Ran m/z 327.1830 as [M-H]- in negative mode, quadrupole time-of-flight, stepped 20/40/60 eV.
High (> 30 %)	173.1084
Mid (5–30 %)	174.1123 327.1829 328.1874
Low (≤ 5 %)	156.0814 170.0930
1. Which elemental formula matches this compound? C18H24N4O2
2. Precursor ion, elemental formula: C18H23N4O2-
3. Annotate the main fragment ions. 173.1084 C11H13N2-, 156.0814 C11H10N-
4. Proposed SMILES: CC(=O)N1CCC(NC(=O)NCCc2c[nH]c3cc(C)ccc23)C1
